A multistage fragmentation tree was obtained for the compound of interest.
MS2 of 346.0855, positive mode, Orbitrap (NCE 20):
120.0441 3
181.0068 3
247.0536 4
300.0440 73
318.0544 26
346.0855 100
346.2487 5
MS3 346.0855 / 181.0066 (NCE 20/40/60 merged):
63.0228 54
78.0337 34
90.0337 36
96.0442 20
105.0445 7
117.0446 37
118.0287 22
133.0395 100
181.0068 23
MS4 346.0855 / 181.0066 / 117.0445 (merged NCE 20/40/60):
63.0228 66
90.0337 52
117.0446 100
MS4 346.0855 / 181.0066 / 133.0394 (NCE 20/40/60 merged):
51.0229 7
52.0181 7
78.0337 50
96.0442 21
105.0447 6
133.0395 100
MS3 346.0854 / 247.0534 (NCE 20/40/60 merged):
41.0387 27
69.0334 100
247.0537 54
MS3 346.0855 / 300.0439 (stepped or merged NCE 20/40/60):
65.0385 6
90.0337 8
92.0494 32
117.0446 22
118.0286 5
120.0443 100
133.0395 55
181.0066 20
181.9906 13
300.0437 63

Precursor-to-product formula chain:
C16H16N3O4S+, minus C9H11NO2 gives C7H5N2O2S+, minus O2S gives C7H5N2+
C16H16N3O4S+, minus C9H11NO2 gives C7H5N2O2S+, minus OS gives C7H5N2O+
C16H16N3O4S+, minus C2H6O gives C14H10N3O3S+
- In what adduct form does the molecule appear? [M+H]+
- Chemical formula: C16H15N3O4S
- Annotated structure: CCOC(=O)c1ccc(NS(=O)(=O)c2c[nH]c3ncccc23)cc1
